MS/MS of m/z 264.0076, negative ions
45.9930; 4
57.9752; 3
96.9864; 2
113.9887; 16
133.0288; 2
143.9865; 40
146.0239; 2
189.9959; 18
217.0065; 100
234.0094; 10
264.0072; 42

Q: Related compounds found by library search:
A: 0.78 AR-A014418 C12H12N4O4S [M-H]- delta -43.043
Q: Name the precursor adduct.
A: [M-H]-
Q: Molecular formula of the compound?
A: C10H7N3O4S
Q: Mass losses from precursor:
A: NO (nitric oxide) to 234.0094
Q: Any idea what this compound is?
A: Tizoxanide
Q: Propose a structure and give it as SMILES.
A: O=C(Nc1ncc([N+](=O)[O-])s1)c1ccccc1O
Q: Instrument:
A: Orbitrap ID-X
Q: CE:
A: NCE 20%
